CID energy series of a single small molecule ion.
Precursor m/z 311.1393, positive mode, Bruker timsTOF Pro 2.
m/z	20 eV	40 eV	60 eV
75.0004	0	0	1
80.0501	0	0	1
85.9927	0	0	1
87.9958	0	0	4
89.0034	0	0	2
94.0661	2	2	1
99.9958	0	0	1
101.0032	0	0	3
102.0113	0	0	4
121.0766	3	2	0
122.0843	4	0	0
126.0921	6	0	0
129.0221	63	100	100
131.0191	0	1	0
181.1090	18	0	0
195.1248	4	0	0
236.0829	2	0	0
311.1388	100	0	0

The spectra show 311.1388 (C13H20ClN6O+) as the strongest signal at low energy, with 129.0221 (C5H6ClN2+) taking its place at high energy.
ADDUCT: [M+H]+
FRAGMENTS: 181.1090 C8H13N4O+; 129.0221 C5H6ClN2+
FORMULA: C13H19ClN6O
SMILES: COC1CN(Cc2c(Cl)cnn2C)CC1c1cn(C)nn1
